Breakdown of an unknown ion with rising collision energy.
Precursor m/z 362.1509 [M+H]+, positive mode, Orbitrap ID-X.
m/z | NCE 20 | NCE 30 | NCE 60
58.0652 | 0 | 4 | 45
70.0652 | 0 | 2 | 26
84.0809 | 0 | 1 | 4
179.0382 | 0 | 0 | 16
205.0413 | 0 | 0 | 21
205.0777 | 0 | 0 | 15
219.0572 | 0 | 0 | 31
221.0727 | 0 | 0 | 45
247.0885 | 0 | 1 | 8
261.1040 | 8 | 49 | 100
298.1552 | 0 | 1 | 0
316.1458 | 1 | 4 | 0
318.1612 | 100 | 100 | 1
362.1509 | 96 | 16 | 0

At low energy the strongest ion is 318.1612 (C17H21FN3O2+), but at high energy 261.1040 (C14H14FN2O2+) outgrows it.
Provide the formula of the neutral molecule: C18H20FN3O4
Elucidated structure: CC1COc2c(N3CCN(C)CC3)c(F)cc3c(=O)c(C(=O)O)cn1c23
Compound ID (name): Levofloxacin
